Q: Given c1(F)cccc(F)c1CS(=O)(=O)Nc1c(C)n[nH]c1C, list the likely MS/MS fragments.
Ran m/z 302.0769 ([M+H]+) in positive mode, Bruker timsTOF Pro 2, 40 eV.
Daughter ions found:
m/z 70.053 ab 100
m/z 110.072 ab 16
m/z 111.080 ab 39
m/z 127.036 ab 34 id C7H5F2+
m/z 158.039 ab 17 id C5H8N3OS+
CCS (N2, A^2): 165.6
